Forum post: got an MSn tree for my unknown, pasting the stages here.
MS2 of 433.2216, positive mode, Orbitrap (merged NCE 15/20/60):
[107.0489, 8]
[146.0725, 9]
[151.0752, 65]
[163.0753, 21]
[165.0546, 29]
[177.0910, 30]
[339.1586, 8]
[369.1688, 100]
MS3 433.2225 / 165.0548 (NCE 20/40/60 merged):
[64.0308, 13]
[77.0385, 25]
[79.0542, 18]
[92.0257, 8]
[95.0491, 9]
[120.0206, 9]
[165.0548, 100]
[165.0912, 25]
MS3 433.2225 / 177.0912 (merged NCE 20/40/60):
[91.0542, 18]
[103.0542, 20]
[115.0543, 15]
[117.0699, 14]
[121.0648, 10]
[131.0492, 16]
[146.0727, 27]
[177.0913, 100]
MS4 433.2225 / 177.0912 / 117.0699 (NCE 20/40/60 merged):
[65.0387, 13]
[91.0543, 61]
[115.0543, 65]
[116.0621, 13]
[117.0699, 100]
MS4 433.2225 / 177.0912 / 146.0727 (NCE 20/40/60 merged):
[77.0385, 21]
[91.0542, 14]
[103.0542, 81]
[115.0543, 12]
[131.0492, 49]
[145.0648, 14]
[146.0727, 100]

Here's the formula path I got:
C24H33O7+, minus C15H24O4 gives C9H9O3+
C24H33O7+, minus C13H20O5 gives C11H13O2+, minus C2H4O2 gives C9H9+
C24H33O7+, minus C13H20O5 gives C11H13O2+, minus CH3O gives C10H10O+
Adduct	[M+H]+
Formula	C24H32O7
Np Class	Shikimates and Phenylpropanoids / Lignans / Dibenzylbutane lignans
Name	Niranthin
Smiles	COCC(Cc1ccc(OC)c(OC)c1)C(COC)Cc1cc(OC)c2c(c1)OCO2
Reported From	Phyllanthus niruri, Phyllanthus urinaria and 2 more
